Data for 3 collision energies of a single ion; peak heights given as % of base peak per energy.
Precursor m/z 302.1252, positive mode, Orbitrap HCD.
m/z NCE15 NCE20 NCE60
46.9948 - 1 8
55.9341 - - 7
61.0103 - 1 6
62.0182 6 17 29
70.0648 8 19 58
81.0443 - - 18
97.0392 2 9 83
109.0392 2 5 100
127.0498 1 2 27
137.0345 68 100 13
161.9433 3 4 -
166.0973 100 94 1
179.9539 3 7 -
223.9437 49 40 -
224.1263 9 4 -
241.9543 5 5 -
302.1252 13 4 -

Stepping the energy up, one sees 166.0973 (C8H12N3O+) lose its lead to 109.0392 (C5H5N2O+).
adduct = [M+H]+
fragments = 166.0973 C8H12N3O+; 137.0345 C6H5N2O2+; 109.0392 C5H5N2O+; 97.0392 C4H5N2O+; 81.0443 C4H5N2+; 70.0648 C4H8N+
formula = C14H15N5O3
smiles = O=C(Cn1ncccc1=O)N1CCC(Oc2cnccn2)C1
